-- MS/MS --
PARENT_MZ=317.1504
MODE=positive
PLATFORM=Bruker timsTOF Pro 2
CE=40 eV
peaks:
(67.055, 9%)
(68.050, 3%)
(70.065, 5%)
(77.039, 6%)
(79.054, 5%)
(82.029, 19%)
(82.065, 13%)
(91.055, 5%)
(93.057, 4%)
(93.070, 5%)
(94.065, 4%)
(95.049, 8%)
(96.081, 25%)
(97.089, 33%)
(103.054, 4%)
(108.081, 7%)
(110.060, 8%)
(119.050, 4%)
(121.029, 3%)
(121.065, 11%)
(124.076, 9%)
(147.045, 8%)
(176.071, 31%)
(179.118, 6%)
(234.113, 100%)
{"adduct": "[M+H]+", "formula": "C17H20N2O4", "groups": "carboxylic acid; tertiary amine; benzene ring; pyrrolidine", "smiles": "c1c(OCCN2CCCC2c2cc(C)no2)cccc1C(=O)O"}
